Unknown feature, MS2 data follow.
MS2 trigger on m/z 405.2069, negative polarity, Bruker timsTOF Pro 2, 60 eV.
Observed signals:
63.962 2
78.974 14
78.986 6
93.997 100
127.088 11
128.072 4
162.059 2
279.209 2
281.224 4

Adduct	[M+HCOO]-
Formula	C17H32N2O4S
Smiles	CC1CC(C)(C)CC(CO)(NC(=O)C2CCN(S(C)(=O)=O)CC2)C1
